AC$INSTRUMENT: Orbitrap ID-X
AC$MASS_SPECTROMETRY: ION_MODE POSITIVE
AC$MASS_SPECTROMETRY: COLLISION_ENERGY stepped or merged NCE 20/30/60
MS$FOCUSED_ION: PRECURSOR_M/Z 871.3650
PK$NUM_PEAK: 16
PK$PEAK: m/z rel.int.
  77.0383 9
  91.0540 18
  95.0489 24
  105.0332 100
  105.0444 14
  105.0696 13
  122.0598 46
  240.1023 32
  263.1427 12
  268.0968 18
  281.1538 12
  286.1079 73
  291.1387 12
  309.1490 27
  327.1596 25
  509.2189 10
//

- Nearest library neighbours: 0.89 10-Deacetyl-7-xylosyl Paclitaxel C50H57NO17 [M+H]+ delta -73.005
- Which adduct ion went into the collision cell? [M+NH4]+
- Neutral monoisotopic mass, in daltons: 853.3310
- What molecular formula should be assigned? C47H51NO14
- Major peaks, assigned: 286.1079 C16H16NO4+; 240.1023 C15H14NO2+; 122.0598 C7H8NO+; 105.0332 C7H5O+; 95.0489 C6H7O+
- Structure, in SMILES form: CC(=O)OC1C(=O)C2(C)C(O)CC3OCC3(OC(C)=O)C2C(OC(=O)c2ccccc2)C2(O)CC(OC(=O)C(O)C(NC(=O)c3ccccc3)c3ccccc3)C(C)=C1C2(C)C
- Documented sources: Taxus cuspidata, Taxus baccata, among others
